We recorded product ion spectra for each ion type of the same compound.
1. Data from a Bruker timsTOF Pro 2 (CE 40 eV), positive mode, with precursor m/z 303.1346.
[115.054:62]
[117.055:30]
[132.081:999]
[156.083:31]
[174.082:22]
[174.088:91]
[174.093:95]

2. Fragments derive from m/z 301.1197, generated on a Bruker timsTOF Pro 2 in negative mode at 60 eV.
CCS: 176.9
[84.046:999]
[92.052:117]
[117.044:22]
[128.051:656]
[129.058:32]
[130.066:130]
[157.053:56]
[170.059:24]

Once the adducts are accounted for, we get 302.1273 from 303.1346 as [M+H]+; 302.1270 from 301.1197 as [M-H]-.
Formula	C16H18N2O4
Fragments	from the [M+H]+ precursor, 174.093 C11H12NO+; 156.083 C11H10N+; 132.081 C9H10N+; 115.054 C9H7+
Smiles	CC(=O)N1CCC(NC(=O)C2(C(=O)O)CC2)c2ccccc21
